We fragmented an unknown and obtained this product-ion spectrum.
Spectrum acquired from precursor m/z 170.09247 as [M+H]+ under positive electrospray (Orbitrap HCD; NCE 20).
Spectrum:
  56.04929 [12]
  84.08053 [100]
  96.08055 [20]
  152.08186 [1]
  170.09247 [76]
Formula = C7H11N3O2
Smiles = CCc1c(C(=O)O)nnn1CC
